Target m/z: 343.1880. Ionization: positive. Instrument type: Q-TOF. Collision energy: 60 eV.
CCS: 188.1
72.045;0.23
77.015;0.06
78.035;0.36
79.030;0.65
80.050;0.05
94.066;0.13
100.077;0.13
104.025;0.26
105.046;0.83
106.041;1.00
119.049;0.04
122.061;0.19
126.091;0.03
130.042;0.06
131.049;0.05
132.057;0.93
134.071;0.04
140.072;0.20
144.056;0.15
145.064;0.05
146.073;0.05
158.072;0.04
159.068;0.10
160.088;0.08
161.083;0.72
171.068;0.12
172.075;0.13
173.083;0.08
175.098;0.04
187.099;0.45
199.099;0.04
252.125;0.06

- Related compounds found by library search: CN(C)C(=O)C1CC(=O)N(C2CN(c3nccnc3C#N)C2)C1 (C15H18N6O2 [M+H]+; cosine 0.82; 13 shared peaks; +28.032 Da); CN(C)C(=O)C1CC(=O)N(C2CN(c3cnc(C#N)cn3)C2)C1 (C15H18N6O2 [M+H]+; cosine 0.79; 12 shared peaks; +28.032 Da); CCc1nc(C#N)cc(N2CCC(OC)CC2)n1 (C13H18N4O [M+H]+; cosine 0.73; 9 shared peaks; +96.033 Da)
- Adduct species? [M+H]+
- Mass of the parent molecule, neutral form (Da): 342.1804
- Formula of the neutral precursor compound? C17H22N6O2
- Precursor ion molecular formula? C17H23N6O2+
- For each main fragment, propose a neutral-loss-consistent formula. 161.083 C8H9N4+, 132.057 C7H6N3+, 106.041 C5H4N3+, 105.046 C6H5N2+, 79.030 C4H3N2+
- Can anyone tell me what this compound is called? 1-[1-(6-cyano-2-ethylpyrimidin-4-yl)azetidin-3-yl]-N,N-dimethyl-5-oxopyrrolidine-3-carboxamide
- Resolved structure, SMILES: C(#N)c1cc(N2CC(N3CC(C(=O)N(C)C)CC3=O)C2)nc(CC)n1
